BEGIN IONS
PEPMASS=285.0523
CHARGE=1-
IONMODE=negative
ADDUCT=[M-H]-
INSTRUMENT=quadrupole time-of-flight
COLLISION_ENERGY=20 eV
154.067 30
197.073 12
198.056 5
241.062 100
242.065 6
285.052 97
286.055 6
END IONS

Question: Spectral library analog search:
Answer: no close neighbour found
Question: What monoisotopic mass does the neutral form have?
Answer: 286.0590
Question: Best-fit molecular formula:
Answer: C14H10N2O5
Question: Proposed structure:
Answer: c1ccccc1-n1c(=O)[nH]c2oc(C)c(C(=O)O)c2c1=O
